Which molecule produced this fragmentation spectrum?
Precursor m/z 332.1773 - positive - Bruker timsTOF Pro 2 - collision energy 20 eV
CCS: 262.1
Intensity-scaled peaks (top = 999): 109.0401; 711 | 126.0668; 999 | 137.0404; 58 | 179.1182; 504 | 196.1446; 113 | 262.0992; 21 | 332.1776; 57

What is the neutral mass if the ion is [M+H]+? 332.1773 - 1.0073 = 331.1700 Da.
formula_candidates=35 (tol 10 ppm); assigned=C18H22FN3O2; error=+1.3 ppm; rdbe=9
MS2 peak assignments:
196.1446 C10H18N3O+, loss of C8H5FO
179.1182 C10H15N2O+, loss of C8H8FNO
137.0404 C8H6FO+, loss of C10H17N3O
109.0401 C5H5N2O+, loss of C13H18FNO
Pieces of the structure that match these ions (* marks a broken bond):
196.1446 *NC(=O)c1cc(C)n(C(CC)CC)n1
179.1182 *C(=O)c1cc(C)n(C(CC)CC)n1
137.0404 *C1COc2cccc(F)c21
109.0401 *C(=O)c1cc(C)n(*)n1
These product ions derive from CCC(CC)n1nc(C(=O)NC2COc3cccc(F)c32)cc1C, molecular formula C18H22FN3O2.
Isomeric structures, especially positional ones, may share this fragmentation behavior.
